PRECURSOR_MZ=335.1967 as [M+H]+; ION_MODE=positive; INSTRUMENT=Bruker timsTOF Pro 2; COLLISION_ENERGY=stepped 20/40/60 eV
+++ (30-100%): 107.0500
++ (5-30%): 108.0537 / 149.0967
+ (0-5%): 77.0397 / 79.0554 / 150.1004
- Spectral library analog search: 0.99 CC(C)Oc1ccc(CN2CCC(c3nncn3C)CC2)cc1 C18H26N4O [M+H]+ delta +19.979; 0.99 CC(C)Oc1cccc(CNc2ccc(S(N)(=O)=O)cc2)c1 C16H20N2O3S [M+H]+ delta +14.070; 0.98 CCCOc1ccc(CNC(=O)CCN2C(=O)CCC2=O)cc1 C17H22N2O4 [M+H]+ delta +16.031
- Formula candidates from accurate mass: C18H26N2O4 (+0.5 ppm), C18H32ClFS (-0.9 ppm), C16H31FN2S2 (-5.5 ppm), C18H29ClF2O (+5.8 ppm); 28 CHNOPSFCl formulas within 10 ppm
- Molecular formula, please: C18H26N2O4
- Can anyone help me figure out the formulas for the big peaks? 149.0967 C10H13O+, 107.0500 C7H7O+, 77.0397 C6H5+
- Resolved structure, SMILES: CC(=O)N1CCCC(O)(C(=O)NCc2ccc(OC(C)C)cc2)C1
- Library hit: 1-acetyl-3-hydroxy-N-{[4-(propan-2-yloxy)phenyl]methyl}piperidine-3-carboxamide
